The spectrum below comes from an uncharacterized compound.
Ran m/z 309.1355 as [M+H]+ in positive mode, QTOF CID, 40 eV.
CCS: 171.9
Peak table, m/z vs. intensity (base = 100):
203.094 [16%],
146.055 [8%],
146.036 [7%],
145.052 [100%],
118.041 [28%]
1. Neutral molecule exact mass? 308.1273
2. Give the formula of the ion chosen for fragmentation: C17H17N4O2+
3. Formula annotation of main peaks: 203.094 C10H11N4O+; 146.036 C7H4N3O+; 145.052 C7H5N4+; 118.041 C6H4N3+
4. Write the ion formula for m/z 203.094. C10H11N4O+
5. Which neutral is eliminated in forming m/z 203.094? C7H6O
6. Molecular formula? C17H16N4O2
7. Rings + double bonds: 12
8. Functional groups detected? amide; benzene ring; pyridine; imidazole
9. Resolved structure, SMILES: c1cc2nc[nH]c2nc1C(=O)N1Cc2ccccc2OCC1C
